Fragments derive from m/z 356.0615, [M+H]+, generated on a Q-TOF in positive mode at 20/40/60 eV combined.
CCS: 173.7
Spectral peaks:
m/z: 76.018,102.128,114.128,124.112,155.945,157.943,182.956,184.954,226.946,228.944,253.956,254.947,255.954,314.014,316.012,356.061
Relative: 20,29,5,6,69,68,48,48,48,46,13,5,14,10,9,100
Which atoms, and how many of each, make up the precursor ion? C14H19BrN3O3+
Main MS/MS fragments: 314.014 C11H13BrN3O3+, 253.956 C8H5BrN3O2+, 226.946 C7H4BrN2O2+, 182.956 C6H4BrN2+, 102.128 C6H16N+
Molecular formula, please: C14H18BrN3O3
Suggested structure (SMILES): CCCN(CCC)C(=O)Cn1c(=O)oc2cc(Br)cnc21
